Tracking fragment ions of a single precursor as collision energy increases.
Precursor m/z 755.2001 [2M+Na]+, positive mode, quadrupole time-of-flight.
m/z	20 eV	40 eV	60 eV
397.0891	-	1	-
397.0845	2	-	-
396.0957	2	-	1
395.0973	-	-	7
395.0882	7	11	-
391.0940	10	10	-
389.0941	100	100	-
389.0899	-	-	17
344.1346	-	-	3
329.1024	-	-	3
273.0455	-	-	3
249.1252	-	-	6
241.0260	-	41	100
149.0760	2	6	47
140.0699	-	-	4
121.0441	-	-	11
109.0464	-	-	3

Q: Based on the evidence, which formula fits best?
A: C17H19FN2O4S
Q: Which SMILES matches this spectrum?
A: C1CCC1(NS(=O)(=O)c1cc(C(=O)OC)n(C)c1)c1ccc(F)cc1
